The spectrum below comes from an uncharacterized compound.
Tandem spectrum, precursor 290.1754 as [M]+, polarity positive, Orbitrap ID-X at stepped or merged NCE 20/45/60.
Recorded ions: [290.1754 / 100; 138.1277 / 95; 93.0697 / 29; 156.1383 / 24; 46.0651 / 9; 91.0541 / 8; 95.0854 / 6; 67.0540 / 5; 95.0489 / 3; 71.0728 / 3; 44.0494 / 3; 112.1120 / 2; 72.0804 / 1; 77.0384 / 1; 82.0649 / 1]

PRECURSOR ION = C17H24NO3+
FRAGMENTS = 156.1383 C9H18NO+; 138.1277 C9H16N+; 93.0697 C7H9+; 91.0541 C7H7+; 46.0651 C2H8N+
DIAGNOSTIC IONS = 91.0541 = benzyl/tropylium
FORMULA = C17H24NO3+
CLASS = Tropane alkaloids
GROUPS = ester, alcohol, quaternary ammonium, benzene ring, piperidine, pyrrolidine
NAME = Methylhomatropine
SMILES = C[N+]1(C)C2CCC1CC(OC(=O)C(O)c1ccccc1)C2
